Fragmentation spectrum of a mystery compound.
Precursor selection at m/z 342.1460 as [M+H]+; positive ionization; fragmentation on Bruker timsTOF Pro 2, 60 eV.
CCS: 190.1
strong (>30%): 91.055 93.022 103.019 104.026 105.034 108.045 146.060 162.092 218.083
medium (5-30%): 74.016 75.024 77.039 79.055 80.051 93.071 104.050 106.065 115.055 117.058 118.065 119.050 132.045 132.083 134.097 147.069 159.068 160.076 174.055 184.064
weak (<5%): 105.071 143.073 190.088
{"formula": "C18H19N3O4", "smiles": "COc1cccc(NC(=O)c2ccc(C(=O)N3CCOCC3)cc2)n1"}
